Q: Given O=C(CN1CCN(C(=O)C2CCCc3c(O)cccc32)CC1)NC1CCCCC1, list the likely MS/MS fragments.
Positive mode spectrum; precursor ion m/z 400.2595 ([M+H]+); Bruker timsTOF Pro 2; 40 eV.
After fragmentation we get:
91.0551 2
99.0923 69
107.0494 2
119.0863 3
147.0809 100
218.1183 3
226.1919 40
273.1604 13
